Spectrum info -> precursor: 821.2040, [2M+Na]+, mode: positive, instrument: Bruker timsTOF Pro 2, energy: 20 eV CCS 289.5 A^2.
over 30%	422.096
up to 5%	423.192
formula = C20H21N3O2S2
